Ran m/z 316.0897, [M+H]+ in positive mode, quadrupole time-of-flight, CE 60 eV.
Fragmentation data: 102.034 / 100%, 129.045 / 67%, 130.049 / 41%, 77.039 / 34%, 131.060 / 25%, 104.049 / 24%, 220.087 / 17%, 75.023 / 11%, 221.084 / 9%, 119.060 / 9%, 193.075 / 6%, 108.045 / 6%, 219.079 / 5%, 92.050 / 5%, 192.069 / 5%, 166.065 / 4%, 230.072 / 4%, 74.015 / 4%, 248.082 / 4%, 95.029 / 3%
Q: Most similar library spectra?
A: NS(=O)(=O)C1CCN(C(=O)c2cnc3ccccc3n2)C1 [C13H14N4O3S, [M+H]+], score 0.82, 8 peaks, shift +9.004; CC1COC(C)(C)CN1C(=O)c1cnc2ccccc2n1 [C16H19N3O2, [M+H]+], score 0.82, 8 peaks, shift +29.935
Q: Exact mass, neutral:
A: 315.0819
Q: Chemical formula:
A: C16H11F2N3O2
Q: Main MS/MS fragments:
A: 131.060 C8H7N2+; 129.045 C8H5N2+; 104.049 C7H6N+; 102.034 C7H4N+; 77.039 C6H5+
Q: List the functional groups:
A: amide, benzene ring
Q: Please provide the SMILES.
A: O=C(Nc1ccc(OC(F)F)cc1)c1cnc2ccccc2n1
